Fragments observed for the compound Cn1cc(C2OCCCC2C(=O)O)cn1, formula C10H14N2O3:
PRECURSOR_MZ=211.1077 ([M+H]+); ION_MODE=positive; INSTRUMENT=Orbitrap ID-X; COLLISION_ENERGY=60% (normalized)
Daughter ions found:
95.0600 | 10 = C5H7N2+
83.0600 | 25 = C4H7N2+
83.0488 | 17 = C5H7O+
73.0281 | 5 = C3H5O2+
59.0489 | 10 = C3H7O+
55.0540 | 100 = C4H7+
55.0176 | 14 = C3H3O+
43.0177 | 7 = C2H3O+
